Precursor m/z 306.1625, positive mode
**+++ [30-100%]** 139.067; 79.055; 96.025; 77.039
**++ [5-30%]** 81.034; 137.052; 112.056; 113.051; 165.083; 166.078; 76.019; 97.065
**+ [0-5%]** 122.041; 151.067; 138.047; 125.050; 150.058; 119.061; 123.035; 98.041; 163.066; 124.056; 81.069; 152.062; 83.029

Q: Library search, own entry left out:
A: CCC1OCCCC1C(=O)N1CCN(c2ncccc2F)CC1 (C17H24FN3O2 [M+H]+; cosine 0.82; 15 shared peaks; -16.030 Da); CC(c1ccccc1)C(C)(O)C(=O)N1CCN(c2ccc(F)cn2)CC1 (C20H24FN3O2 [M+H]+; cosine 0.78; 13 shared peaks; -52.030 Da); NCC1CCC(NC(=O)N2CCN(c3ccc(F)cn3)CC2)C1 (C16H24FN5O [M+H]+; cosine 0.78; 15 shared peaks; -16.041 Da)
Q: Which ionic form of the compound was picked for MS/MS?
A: [M+H]+
Q: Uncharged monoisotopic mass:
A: 305.1540
Q: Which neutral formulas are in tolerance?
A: C13H21F2N3O3 (+0.4 ppm), C8H22ClF2N7O (+3.2 ppm), C16H20FN3O2 (+4.2 ppm), C11H21ClFN7 (+7.0 ppm), C11H20F5N3O (+8.4 ppm); 23 CHNOPSFCl formulas within 10 ppm
Q: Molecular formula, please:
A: C16H20FN3O2
Q: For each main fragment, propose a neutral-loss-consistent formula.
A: 166.078 C8H9FN3+, 165.083 C9H10FN2+, 139.067 C7H8FN2+, 137.052 C7H6FN2+, 113.051 C5H6FN2+, 96.025 C5H3FN+, 77.039 C6H5+, 76.019 C5H2N+
Q: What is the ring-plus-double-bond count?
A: 8
Q: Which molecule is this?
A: rac-1-(5-fluoropyridin-2-yl)-4-[(1R,2S,4S)-7-oxabicyclo[2.2.1]heptane-2-carbonyl]piperazine
Q: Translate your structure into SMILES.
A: O=C(C1CC2CCC1O2)N1CCN(c2ccc(F)cn2)CC1
Q: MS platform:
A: Bruker timsTOF Pro 2
Q: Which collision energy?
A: 60 eV
